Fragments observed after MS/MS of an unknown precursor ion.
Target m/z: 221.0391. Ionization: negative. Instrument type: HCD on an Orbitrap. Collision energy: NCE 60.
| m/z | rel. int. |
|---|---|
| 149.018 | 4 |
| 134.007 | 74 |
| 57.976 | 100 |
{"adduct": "[M-H]-", "formula": "C10H10N2O2S", "smiles": "Cc1nc(-c2cc(C(=O)O)n(C)c2)cs1"}
